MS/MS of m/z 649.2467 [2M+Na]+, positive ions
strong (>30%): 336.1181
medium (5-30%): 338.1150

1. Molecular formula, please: C14H23N3OS2
2. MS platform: Bruker timsTOF Pro 2
3. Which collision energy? 20 eV
4. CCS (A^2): 255.6
